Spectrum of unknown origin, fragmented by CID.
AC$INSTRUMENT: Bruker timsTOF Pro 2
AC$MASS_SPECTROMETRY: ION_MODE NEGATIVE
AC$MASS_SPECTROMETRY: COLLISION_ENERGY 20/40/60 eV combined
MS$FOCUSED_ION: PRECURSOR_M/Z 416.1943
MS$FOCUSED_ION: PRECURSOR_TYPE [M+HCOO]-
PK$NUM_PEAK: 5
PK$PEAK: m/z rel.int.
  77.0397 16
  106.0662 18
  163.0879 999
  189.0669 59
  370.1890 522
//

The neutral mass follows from [M+HCOO]- as 416.1943 - 44.9982 = 371.1961 Da.
Taking C19H25N5O3 from the 50 candidates at 10 ppm (+1.0 ppm error, RDBE 10).
Assign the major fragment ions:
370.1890 C19H24N5O3-, loss of formic acid from the adduct (CH2O2)
189.0669 C10H9N2O2-, loss of C10H17N3O3
163.0879 C9H11N2O-, loss of C11H15N3O4
Substructures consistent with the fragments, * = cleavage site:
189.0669 *C(=O)NCC(=O)NCc1ccccc1
163.0879 *NCC(=O)NCc1ccccc1
Note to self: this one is c1cccc(CNC(=O)CNC(=O)NC2CCOC(c3ccnn3C)C2)c1, C19H25N5O3.
